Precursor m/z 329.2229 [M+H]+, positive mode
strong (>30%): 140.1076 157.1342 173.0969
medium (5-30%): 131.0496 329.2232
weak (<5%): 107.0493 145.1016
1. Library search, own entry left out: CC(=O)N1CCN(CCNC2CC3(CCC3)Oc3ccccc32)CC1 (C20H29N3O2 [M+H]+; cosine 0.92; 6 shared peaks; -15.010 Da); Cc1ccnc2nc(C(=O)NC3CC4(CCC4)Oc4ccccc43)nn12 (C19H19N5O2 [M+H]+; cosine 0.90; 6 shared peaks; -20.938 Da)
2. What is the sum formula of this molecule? C20H28N2O2
3. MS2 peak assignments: 173.0969 C12H13O+; 157.1342 C8H17N2O+; 140.1076 C8H14NO+
4. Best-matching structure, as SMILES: O=C1CCCCN1CCCNC1CC2(CCC2)Oc2ccccc21
5. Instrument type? Bruker timsTOF Pro 2
6. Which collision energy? 20 eV
7. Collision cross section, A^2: 181.8
